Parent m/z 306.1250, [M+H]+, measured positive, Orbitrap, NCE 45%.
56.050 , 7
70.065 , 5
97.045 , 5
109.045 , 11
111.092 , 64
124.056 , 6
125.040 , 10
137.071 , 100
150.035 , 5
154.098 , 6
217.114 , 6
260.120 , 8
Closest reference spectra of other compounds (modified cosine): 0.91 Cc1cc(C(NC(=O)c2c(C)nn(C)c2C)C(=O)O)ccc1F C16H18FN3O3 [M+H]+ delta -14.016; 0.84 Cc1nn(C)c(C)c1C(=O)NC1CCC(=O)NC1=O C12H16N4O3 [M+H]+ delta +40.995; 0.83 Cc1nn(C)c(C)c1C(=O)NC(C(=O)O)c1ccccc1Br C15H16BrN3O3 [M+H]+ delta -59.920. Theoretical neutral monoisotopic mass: 305.1176. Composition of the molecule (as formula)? C15H16FN3O3. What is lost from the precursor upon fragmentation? CH2O2 (formic acid (or H2O + CO)) to 260.120. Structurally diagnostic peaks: 109.045 = fluorobenzyl. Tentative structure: Cc1nn(C)c(C)c1C(=O)NC(C(=O)O)c1ccccc1F.
